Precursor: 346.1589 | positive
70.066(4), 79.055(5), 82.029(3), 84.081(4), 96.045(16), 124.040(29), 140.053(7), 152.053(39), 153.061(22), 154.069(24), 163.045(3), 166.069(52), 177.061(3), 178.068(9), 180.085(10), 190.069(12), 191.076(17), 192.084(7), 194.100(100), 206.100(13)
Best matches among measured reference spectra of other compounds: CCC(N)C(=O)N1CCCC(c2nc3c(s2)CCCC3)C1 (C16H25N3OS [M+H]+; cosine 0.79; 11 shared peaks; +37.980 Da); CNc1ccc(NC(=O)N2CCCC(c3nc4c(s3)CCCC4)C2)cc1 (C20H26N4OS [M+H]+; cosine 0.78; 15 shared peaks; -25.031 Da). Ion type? [M+H]+. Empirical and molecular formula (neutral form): C18H23N3O2S. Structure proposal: c1(CC(=O)N2CCCC(c3nc4c(s3)CCCC4)C2)cc(C)on1. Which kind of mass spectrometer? Bruker timsTOF Pro 2. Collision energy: 60 eV. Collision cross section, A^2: 174.8.
